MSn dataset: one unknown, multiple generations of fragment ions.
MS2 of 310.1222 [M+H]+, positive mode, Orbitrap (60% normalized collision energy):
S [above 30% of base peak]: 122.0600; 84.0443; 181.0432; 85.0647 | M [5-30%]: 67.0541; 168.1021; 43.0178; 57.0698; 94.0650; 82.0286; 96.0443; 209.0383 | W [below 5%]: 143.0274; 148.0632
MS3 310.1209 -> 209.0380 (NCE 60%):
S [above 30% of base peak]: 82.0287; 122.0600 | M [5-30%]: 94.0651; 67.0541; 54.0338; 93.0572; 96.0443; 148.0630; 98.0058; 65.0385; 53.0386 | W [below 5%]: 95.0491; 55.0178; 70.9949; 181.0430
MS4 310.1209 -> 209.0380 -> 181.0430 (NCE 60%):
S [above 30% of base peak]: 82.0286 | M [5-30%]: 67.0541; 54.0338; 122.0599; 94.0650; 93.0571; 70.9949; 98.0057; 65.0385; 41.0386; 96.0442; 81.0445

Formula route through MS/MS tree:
C14H20N3O3S+ -(C5H11NO)-> C9H9N2O2S+ -(CO)-> C8H9N2OS+
Identify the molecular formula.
C14H19N3O3S
Structural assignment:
c1nc2n(c(=O)c1C)C(CC(=O)NCC1CCCO1)CS2
